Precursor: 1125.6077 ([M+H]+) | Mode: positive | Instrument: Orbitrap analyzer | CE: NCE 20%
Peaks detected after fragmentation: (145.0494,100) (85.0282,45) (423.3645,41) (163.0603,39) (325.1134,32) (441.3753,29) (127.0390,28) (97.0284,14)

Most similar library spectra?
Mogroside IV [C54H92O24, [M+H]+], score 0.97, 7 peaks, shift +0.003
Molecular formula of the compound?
C54H92O24
Assign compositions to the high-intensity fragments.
325.1134 C12H21O10+, 163.0603 C6H11O5+, 145.0494 C6H9O4+, 127.0390 C6H7O3+, 97.0284 C5H5O2+, 85.0282 C4H5O2+
What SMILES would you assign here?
CC(CCC(OC1OC(COC2OC(CO)C(O)C(O)C2O)C(O)C(O)C1O)C(C)(C)O)C1CCC2(C)C3CC=C4C(CCC(OC5OC(COC6OC(CO)C(O)C(O)C6O)C(O)C(O)C5O)C4(C)C)C3(C)C(O)CC12C
Give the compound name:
Mogroside IV-A
Where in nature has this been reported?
Siraitia grosvenorii
